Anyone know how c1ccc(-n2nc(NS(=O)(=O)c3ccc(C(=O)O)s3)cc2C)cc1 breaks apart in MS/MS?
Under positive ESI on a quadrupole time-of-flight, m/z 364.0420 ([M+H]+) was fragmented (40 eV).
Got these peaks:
- 173.096 | 999;
- 172.088 | 734 [C10H10N3+];
- 155.061 | 273 [C10H7N2+];
- 156.069 | 172;
- 131.063 | 151;
- 145.078 | 120;
- 130.066 | 117;
- 157.070 | 106;
- 144.081 | 96;
- 270.070 | 49;
- 118.066 | 37;
- 143.074 | 35;
- 129.059 | 32;
- 104.050 | 30;
- 92.050 | 29;
- 106.066 | 22
CCS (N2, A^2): 181.5
